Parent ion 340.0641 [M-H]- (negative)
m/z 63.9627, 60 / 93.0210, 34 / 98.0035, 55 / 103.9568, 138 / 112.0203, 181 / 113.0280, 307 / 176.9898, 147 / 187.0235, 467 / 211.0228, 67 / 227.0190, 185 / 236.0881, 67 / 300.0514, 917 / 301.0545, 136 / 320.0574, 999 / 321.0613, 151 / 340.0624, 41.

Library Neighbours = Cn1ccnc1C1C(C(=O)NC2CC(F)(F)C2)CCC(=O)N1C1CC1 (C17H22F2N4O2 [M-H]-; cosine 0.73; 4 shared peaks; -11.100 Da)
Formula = C13H15F4NO3S
Fragments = 320.0574 C13H13F3NO3S-; 300.0514 C13H12F2NO3S-; 227.0190 C10H8FO3S-; 187.0235 C8H8FO2S-; 176.9898 C5H4FNO3S-; 112.0203 C5H3FNO-; 103.9568 C2O3S-; 63.9627 O2S-
Smiles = CC(c1ccc(F)cc1)S(=O)(=O)CC(=O)N(C)CC(F)(F)F
Instrument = Bruker timsTOF Pro 2
Collision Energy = stepped 20/40/60 eV
Ccs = 167.4
